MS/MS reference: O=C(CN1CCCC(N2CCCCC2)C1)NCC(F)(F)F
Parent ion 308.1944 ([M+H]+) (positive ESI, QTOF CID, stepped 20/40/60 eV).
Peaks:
strong (>30%): 223.1058 [C9H14F3N2O+] 308.1946 [C14H25F3N3O+] 96.0812 [C6H10N+]
medium (5-30%): 169.0590 [C5H8F3N2O+] 112.0373 [C3H5F3N+]
weak (<5%): 68.0494 [C4H6N+] 83.0729 [C5H9N+] 81.0573 [C5H7N+]
CCS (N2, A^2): 166.2
